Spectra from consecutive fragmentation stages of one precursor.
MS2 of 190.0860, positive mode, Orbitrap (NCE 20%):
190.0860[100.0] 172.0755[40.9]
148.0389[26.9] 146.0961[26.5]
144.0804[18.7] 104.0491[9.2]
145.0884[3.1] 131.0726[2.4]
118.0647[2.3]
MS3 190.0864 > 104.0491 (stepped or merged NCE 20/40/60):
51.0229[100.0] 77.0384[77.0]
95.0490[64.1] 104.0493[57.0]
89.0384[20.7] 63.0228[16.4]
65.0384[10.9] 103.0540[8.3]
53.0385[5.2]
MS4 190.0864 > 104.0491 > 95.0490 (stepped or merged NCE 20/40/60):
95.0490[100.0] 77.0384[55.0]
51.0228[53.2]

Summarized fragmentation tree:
C11H12NO2+ -(C4H6O2)-> C7H6N+
What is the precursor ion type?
[M+H]+
Write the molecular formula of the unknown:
C11H11NO2
Chemical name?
4-(2,5-dihydro-1H-pyrrol-1-yl)benzoic acid
Canonical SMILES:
O=C(O)c1ccc(N2CC=CC2)cc1
